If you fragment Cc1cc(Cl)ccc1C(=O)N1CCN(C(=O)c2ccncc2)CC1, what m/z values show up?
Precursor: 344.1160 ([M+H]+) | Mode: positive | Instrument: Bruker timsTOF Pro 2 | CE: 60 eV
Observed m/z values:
(78.034, 33)[C5H4N+] (79.042, 259)[C5H5N+] (80.050, 289)[C5H6N+] (89.039, 106)[C7H5+] (90.047, 41)[C7H6+] (94.066, 169) (99.000, 70) (121.077, 159)[C7H9N2+] (125.016, 999)[C7H6Cl+] (149.072, 33) (153.011, 774)[C8H6ClO+] (222.069, 49)[C12H13ClNO+]
